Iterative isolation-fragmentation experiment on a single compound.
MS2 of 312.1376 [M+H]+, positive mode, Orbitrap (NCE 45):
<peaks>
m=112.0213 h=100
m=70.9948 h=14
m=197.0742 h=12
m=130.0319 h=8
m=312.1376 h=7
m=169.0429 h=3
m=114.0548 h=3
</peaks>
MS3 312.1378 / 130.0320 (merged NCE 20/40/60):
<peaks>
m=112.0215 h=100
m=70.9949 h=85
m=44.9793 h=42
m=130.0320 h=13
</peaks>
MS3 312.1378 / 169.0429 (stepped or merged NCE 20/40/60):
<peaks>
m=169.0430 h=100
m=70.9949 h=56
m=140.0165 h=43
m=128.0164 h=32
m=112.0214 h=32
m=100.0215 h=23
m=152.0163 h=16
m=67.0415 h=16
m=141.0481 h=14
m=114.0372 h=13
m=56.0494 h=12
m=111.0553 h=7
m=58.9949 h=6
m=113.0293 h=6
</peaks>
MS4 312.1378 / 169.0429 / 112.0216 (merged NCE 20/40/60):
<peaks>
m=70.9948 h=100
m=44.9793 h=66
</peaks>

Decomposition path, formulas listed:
C14H22N3O3S+, minus C7H13NO2 gives C7H9N2OS+, minus C2H3NO gives C5H6NS+
Which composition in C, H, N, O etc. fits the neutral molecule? C14H21N3O3S
Structure, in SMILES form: Cc1nc(CN2CCOC(C(=O)N3CCOCC3)C2)cs1
